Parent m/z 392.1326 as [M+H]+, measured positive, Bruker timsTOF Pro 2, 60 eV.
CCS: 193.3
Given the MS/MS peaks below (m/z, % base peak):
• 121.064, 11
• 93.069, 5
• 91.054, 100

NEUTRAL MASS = 391.1256
PRECURSOR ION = C18H17F3N5O2+
FRAGMENTS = 121.064 C8H9O+; 93.069 C7H9+; 91.054 C7H7+
DIAGNOSTIC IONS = 91.054 = benzyl/tropylium
FORMULA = C18H16F3N5O2
SMILES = COc1ccccc1CNC(=O)Cn1nnc(-c2cccc(C(F)(F)F)c2)n1
